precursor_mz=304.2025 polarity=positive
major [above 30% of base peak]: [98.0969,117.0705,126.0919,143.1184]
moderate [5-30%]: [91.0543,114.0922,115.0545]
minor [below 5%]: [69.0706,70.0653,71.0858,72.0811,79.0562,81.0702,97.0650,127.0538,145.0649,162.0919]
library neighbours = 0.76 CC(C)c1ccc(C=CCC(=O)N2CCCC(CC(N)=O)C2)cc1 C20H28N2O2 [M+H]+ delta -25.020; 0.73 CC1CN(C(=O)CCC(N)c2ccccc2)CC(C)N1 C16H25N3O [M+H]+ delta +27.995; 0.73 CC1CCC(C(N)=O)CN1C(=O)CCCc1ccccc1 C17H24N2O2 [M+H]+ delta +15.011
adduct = [M+H]+
formula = C17H25N3O2
fragments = 143.1184 C7H15N2O+, 126.0919 C7H12NO+, 117.0705 C9H9+, 114.0922 C6H12NO+, 98.0969 C6H12N+
diagnostic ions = 91.0543 = benzyl/tropylium
groups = amide, primary amine, benzene ring, piperidine
name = 1-(4-amino-4-phenylbutanoyl)-6-methylpiperidine-3-carboxamide
smiles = CC1CCC(C(N)=O)CN1C(=O)CCC(N)c1ccccc1
instrument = Bruker timsTOF Pro 2
collision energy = 40 eV
ccs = 173.8
